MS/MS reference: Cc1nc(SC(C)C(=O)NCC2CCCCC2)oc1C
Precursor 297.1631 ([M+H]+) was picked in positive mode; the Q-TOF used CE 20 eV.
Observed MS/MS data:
dominant [30-100%] at m/z 184.044 [C8H10NO2S+], 297.164 [C15H25N2O2S+].
intermediate [5-30%] at m/z 156.049 [C7H10NOS+], 140.144 [C9H18N+], 186.040.
minor [0-5%] at m/z 183.060 [C8H11N2OS+], 279.152 [C15H23N2OS+].
